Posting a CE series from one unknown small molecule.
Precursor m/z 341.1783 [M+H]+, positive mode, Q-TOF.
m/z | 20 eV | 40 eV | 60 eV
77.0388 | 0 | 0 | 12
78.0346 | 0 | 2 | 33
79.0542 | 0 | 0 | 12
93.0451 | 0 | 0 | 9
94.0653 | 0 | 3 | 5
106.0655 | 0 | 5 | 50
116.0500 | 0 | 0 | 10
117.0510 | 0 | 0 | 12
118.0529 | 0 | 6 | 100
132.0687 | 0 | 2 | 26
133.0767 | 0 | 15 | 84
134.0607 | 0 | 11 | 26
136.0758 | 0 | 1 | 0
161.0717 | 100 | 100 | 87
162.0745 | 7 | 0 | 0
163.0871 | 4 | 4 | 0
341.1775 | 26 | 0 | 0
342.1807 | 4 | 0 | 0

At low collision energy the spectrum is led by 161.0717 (C9H9N2O+); at high energy, 118.0529 (C7H6N2+) takes over.
What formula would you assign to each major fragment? 161.0717 C9H9N2O+; 132.0687 C8H8N2+; 118.0529 C7H6N2+; 77.0388 C6H5+. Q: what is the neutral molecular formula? C19H21FN4O. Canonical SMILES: O=C(Nc1c(F)cccc1N1CCCC1)c1ccc(NC2CC2)nc1.
